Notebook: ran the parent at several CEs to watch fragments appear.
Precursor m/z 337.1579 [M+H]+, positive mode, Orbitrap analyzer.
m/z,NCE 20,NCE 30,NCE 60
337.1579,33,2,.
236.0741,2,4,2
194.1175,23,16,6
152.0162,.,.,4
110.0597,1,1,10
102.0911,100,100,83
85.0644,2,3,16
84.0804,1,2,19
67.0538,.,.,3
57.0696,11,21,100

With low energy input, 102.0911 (C5H12NO+) is the prominent product ion; with high energy input, 57.0696 (C4H9+) is.
FRAGMENTS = 194.1175 C11H16NO2+; 102.0911 C5H12NO+; 85.0644 C5H9O+; 84.0804 C5H10N+; 57.0696 C4H9+
FORMULA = C17H24N2O3S
SMILES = CC(C)(C)C(=O)NC(=S)Nc1ccc(OCC2CCCO2)cc1
